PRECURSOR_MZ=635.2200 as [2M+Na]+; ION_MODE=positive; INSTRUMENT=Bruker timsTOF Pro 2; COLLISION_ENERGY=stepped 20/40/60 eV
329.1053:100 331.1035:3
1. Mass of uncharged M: 306.1150
2. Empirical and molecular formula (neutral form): C14H18N4O2S
